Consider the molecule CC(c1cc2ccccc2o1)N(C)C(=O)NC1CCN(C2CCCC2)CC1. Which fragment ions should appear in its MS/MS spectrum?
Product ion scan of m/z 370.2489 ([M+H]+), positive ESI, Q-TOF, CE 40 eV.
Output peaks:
ProductMz;abundance;label
84.082;73;C5H10N+
115.055;47;C9H7+
117.071;89;C9H9+
127.088;105;C6H11N2O+
145.066;999;C10H9O+
152.144;187;C10H18N+
195.150;438;C11H19N2O+
